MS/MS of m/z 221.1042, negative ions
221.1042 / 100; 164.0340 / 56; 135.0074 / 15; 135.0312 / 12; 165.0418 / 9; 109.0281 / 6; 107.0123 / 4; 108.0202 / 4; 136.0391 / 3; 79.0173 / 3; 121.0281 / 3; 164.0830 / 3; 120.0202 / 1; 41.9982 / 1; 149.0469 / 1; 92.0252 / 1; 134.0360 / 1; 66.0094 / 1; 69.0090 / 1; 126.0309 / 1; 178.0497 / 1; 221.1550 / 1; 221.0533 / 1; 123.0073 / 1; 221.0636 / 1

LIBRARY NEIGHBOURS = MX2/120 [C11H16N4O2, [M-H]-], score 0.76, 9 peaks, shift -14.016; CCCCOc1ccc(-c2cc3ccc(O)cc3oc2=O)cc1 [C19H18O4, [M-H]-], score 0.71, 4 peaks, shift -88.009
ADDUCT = [M-H]-
CANDIDATE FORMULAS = C10H14N4O2 (-0.9 ppm), C10H22OS2 (+1.2 ppm), C5H15ClN8 (+3.0 ppm)
FORMULA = C10H14N4O2
PRECURSOR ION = C10H13N4O2-
FRAGMENTS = 164.0340 C6H4N4O2-, 135.0312 C5H3N4O-, 135.0074 C5HN3O2-
RDBE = 6
CLASS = Purines and purine derivatives
SMILES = CC(C)Cn1c(=O)n(C)c(=O)c2[nH]cnc21
NAME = 3-Isobutyl-1-methylxanthine
INSTRUMENT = Orbitrap ID-X
COLLISION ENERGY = NCE 20/45/60 merged
